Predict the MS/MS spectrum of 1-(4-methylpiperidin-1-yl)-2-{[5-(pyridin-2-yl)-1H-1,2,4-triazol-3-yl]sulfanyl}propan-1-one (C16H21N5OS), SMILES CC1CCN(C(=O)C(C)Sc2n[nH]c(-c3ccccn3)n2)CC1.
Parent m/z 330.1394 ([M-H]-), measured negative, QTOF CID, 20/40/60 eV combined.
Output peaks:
145.052	9
148.010	30
176.016	34
177.024	50
203.040	14
231.034	100
330.140	62
Collision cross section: 183.6
